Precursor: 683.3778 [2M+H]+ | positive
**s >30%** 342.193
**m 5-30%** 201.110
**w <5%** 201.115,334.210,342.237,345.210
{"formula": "C18H23N5O2", "smiles": "O=C(NC1CCC(O)CC1)N1CCn2c(nnc2-c2ccccc2)C1", "name": "3-phenyl-N-[(1r,4r)-4-hydroxycyclohexyl]-5H,6H,7H,8H-[1,2,4]triazolo[4,3-a]pyrazine-7-carboxamide", "instrument": "Bruker timsTOF Pro 2", "collision_energy": "stepped 20/40/60 eV", "ccs": "272.6"}
